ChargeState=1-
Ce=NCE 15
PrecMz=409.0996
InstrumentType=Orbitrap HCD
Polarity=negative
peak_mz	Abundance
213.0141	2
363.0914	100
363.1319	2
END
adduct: [M+HCOO]-
neutral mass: 364.1010
candidate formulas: C10H23Cl2FN6OS (-0.3 ppm), C18H21ClN2O2S (+0.5 ppm), C13H18F2N4O4S (-0.8 ppm), C16H14F6N2O (+1.0 ppm), C13H16ClF3N6O (-3.4 ppm); 65 CHNOPSFCl formulas within 5 ppm
formula: C16H14F6N2O
smiles: O=C(NCCCn1cccc1)c1cc(C(F)(F)F)cc(C(F)(F)F)c1
